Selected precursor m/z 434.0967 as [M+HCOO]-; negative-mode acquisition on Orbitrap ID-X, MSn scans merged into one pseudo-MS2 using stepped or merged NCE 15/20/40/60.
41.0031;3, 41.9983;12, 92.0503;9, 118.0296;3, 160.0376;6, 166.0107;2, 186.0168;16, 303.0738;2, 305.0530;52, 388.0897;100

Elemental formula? C19H14F3N3O3. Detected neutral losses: CH2O2 (formic acid from the adduct) to 388.0897. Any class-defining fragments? 41.9983 = cyanate. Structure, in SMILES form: c1ccc(C(=O)Nc2cccc(C(F)(F)F)c2)cc1NC(=O)c1cc(C)no1.
